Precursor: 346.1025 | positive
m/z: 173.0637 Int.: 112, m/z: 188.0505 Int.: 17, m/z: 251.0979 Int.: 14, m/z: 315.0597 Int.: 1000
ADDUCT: [M+H]+
FORMULA: C17H16FN3O2S
FRAGMENTS: 315.0597 C16H12FN2O2S+
NAME: Vonoprazan
SMILES: c1(F)ccccc1-c1cc(CNC)cn1S(=O)(=O)c1cccnc1
INSTRUMENT: Orbitrap ID-X
COLLISION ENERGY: 15% (normalized)
